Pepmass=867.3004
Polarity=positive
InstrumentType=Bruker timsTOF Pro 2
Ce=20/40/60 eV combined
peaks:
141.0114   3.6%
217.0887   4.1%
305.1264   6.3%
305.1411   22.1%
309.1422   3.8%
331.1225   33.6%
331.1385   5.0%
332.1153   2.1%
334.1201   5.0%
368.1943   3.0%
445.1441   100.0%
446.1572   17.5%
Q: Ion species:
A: [2M+Na]+
Q: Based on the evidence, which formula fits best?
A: C18H26N6O2S2
Q: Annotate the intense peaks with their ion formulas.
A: 305.1411 C13H22N4NaOS+, 141.0114 C5H5N2OS+
Q: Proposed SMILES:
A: Cc1csc(NC(=O)NCC2CCCC(CNC(=O)Nc3nc(C)cs3)C2)n1
